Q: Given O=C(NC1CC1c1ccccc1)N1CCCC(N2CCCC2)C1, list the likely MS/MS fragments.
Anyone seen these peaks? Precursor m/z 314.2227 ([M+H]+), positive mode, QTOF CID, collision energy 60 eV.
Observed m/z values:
Tall (over 30%): m/z 84.081
Medium (5 to 30%): m/z 82.065 91.055 96.082 110.098 112.076 115.055 117.070 139.088
Short (up to 5%): m/z 80.050 92.050 116.062 120.081 125.108 181.134
CCS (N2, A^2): 179.4
